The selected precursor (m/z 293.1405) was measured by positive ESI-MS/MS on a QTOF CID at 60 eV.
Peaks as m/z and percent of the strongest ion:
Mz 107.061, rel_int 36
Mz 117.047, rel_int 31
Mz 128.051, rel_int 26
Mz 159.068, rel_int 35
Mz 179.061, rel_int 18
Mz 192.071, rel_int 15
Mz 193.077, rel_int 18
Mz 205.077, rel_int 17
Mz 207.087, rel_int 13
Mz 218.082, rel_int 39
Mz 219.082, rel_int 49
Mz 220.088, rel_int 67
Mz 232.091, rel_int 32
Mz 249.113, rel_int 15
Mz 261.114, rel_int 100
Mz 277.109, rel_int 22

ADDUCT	[M+H]+
NEUTRAL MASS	292.1324
PRECURSOR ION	C17H17N4O+
FRAGMENTS	277.109 C16H13N4O+; 261.114 C16H13N4+; 193.077 C13H9N2+; 159.068 C8H7N4+; 107.061 C6H7N2+
NEUTRAL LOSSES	CH4O (methanol) to 261.114
FORMULA	C17H16N4O
RDBE	12
GROUPS	methoxy, benzene ring, pyrazole, pyrimidine
SMILES	COc1ccccc1C=Cc1nccc(-c2cnn(C)c2)n1
NAME	2-[2-(2-methoxyphenyl)ethenyl]-4-(1-methyl-1H-pyrazol-4-yl)pyrimidine
